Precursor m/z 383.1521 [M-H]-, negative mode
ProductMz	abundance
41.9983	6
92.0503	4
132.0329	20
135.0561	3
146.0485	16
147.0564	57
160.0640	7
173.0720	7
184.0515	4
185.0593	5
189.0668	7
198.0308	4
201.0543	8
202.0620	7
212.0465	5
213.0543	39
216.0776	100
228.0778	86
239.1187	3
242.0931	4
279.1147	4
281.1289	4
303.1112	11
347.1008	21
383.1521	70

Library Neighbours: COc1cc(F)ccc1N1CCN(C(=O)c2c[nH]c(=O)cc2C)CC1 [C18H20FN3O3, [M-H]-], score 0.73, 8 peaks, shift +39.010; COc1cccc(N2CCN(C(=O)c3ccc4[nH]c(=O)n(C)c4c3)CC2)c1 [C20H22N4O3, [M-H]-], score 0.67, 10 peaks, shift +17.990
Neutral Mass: 384.1598
Formula: C20H21FN4O3
Fragments: 228.0778 C12H10N3O2-, 216.0776 C11H10N3O2-, 213.0543 C11H7N3O2-, 147.0564 C8H7N2O-, 132.0329 C7H4N2O-
Smiles: COc1cc(F)ccc1N1CCN(C(=O)c2ccc3[nH]c(=O)n(C)c3c2)CC1
Instrument: Orbitrap ID-X, MSn scans merged into one pseudo-MS2
Collision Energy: NCE 20/40/45/60 merged
